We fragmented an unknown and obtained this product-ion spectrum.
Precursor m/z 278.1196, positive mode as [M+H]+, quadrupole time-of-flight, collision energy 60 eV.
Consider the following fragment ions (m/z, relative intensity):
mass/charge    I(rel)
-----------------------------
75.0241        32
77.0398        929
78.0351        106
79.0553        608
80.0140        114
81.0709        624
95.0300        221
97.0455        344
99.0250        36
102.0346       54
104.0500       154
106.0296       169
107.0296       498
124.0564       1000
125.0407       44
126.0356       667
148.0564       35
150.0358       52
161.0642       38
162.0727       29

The [M+H]+ assignment implies a neutral mass of 278.1196 - 1.0073 = 277.1123 Da.
Taking C15H16FNO3 from the 22 candidates at 10 ppm (+3.3 ppm error, RDBE 8).
MS2 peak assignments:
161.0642 C10H8FN+, loss of C5H9O3
150.0358 C8H5FNO+, loss of C7H12O2
125.0407 C7H6FO+, loss of C8H11NO2
124.0564 C7H7FN+, loss of C8H10O3
107.0296 C7H4F+, loss of C8H13NO3
104.0500 C7H6N+, loss of C8H11FO3
97.0455 C6H6F+, loss of C9H11NO3
95.0300 C6H4F+, loss of C9H13NO3
81.0709 C6H9+, loss of C9H8FNO3
Substructure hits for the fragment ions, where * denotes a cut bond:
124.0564 *Cc1ccc(N*)cc1F
107.0296 *Cc1ccc(*)cc1F
97.0455 *c1ccc(*)c(F)c1
95.0300 *c1ccc(*)c(F)c1
Conclusion: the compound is O=C(O)Cc1ccc(NC(=O)C2CC=CCC2)cc1F, formula C15H16FNO3.
